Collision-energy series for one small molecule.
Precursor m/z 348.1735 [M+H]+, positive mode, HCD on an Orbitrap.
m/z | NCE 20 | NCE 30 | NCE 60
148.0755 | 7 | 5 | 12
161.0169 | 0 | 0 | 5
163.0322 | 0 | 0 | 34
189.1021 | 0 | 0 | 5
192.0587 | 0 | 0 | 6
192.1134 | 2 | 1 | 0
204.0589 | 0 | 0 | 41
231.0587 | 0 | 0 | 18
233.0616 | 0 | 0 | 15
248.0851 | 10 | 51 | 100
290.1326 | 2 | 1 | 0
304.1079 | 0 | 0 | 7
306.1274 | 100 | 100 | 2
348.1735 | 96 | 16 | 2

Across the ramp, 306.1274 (C15H20N3O2S+) is the base peak at the low end and 248.0851 (C12H14N3OS+) at the high end.
{"fragments": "306.1274 C15H20N3O2S+; 248.0851 C12H14N3OS+; 231.0587 C12H11N2OS+; 204.0589 C10H10N3S+", "formula": "C18H25N3O2S", "smiles": "CC(C)Sc1nc(N2CCOCC2)c2c(c1C#N)CC(C)(C)OC2"}
